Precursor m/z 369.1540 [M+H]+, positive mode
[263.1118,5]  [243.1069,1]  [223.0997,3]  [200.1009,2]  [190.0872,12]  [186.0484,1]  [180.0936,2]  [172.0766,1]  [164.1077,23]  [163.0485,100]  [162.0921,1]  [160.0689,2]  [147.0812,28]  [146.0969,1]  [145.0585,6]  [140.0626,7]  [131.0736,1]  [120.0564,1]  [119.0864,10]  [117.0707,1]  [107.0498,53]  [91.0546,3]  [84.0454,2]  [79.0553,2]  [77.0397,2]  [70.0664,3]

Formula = C17H19F3N4O2
Precursor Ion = C17H20F3N4O2+
Fragments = 263.1118 C10H14F3N4O+, 190.0872 C11H12NO2+, 163.0485 C6H6F3N2+
Smiles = C(F)(F)(F)c1nn(C)cc1CNC(=O)N1Cc2ccccc2OC(C)C1
Instrument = Bruker timsTOF Pro 2
Collision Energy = 40 eV
Ccs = 176.9
